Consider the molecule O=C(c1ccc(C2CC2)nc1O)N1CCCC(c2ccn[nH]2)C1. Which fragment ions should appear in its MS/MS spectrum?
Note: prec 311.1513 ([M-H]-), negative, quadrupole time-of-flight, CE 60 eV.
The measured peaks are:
81.0465 Th / 100 C4H5N2-
93.0470 Th / 15 C5H5N2-
106.0548 Th / 3 C6H6N2-
121.0777 Th / 7 C7H9N2-
132.0443 Th / 3 C8H6NO-
134.0612 Th / 16 C8H8NO-
148.0885 Th / 24 C8H10N3-
150.1035 Th / 92 C8H12N3-
159.0558 Th / 5 C9H7N2O-
